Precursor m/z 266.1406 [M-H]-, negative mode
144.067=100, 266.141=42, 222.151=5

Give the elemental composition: C14H21NO4
Connectivity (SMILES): O=C(CC1=CCCCC1)NC1(C(=O)O)CCOCC1
What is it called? 4-[2-(cyclohex-1-en-1-yl)acetamido]oxane-4-carboxylic acid
Instrument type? Bruker timsTOF Pro 2
Collision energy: 20 eV
CCS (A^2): 166.2
